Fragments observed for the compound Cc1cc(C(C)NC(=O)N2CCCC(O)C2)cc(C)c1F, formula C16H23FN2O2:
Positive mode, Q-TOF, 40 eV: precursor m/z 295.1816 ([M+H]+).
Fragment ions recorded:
strong (>30%): 151.0924
medium (5-30%): 84.0812 91.0547 116.0624 131.0863 149.0770
weak (<5%): 123.0611 129.0709
